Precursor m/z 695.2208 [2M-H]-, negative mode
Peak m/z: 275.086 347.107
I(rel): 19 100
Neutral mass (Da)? 348.1144
Give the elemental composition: C17H20N2O4S
Structure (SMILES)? O=C(O)CCN1CCN(S(=O)(=O)c2ccc3ccccc3c2)CC1
Which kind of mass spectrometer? Bruker timsTOF Pro 2
Which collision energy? 40 eV
CCS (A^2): 236.1
